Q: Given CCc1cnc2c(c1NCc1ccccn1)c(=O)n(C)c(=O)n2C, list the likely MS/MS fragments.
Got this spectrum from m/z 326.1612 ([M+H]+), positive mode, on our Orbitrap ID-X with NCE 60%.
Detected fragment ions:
mz 65.038 abund 25
mz 80.049 abund 14 C5H6N+
mz 92.049 abund 28 C6H6N+
mz 93.057 abund 5 C6H7N+
mz 107.060 abund 19 C6H7N2+
mz 110.060 abund 100
mz 136.075 abund 8
mz 162.102 abund 8 C9H12N3+
mz 163.086 abund 27
mz 190.097 abund 16 C10H12N3O+
mz 219.088 abund 11 C10H11N4O2+
mz 220.108 abund 29 C11H14N3O2+
mz 233.103 abund 21 C11H13N4O2+
mz 241.145 abund 18
mz 247.119 abund 17 C12H15N4O2+
mz 326.161 abund 6 C17H20N5O2+
